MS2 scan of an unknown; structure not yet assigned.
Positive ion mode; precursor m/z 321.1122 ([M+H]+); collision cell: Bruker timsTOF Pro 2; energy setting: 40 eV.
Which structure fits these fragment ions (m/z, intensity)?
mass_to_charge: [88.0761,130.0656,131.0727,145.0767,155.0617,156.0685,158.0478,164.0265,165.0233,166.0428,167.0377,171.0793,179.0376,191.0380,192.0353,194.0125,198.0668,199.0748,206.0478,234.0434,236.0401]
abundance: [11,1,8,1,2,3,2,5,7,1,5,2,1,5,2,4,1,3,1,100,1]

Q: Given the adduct [M+H]+, what is the neutral mass? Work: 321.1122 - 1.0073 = 320.1049 Da.
How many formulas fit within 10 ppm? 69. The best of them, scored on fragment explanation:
C10H14F2N6O4 +1.4 ppm, 98%
C13H16N6O2S -1.9 ppm, 99%
C15H17ClN4O2 +2.9 ppm, 99%
C13H16N6O2S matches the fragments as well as C15H17ClN4O2; still, the formula is C15H17ClN4O2 (+2.9 ppm, RDBE 9).
The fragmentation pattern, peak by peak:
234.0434 C11H9ClN3O+, loss of morpholine (C4H9NO)
191.0380 C10H8ClN2+, loss of C5H10N2O2
156.0685 C10H8N2+, loss of C5H10ClN2O2
88.0761 C4H10NO+, loss of C11H8ClN3O
Fragment-to-structure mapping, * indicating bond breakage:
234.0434 *C(=O)Nc1cc(C)n(-c2ccccc2Cl)n1
191.0380 *c1cc(C)n(-c2ccccc2Cl)n1
156.0685 *c1cc(C)n(-c2ccccc2*)n1
88.0761 *N1CCOCC1
Our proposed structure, Cc1cc(NC(=O)N2CCOCC2)nn1-c1ccccc1Cl, matches the formula C15H17ClN4O2.
